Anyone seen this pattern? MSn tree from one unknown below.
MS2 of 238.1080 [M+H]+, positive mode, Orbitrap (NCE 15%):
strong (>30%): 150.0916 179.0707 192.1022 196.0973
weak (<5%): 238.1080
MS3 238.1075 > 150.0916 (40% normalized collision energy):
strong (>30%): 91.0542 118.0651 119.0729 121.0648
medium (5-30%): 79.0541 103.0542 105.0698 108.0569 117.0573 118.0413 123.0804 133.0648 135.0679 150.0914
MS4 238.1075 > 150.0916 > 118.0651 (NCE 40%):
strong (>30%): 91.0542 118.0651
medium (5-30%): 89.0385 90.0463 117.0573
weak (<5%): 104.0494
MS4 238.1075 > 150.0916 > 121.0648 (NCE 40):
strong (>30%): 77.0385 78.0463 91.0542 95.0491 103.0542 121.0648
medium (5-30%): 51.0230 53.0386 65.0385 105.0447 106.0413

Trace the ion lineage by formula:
C12H16NO4+ -(C3H4O3)-> C9H12NO+ -(CH4O)-> C8H8N+
C12H16NO4+ -(C3H4O3)-> C9H12NO+ -(CH3N)-> C8H9O+
formula: C12H15NO4
smiles: COc1ccc(CC(NC(C)=O)C(=O)O)cc1
name: 2-acetamido-3-(4-methoxyphenyl)propanoic Acid
